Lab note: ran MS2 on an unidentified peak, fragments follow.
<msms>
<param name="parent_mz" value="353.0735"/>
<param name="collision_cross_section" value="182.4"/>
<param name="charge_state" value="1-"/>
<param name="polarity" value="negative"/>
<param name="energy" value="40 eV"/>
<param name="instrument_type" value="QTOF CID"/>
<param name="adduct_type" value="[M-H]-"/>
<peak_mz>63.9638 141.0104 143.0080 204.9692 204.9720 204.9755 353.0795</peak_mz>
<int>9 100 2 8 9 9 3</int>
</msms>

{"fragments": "141.0104 C7H6ClO-; 63.9638 O2S-", "formula": "C16H19ClN2O3S", "rdbe": "8", "smiles": "CCCOc1cc(C)c(Cl)cc1S(=O)(=O)NCc1ccccn1"}
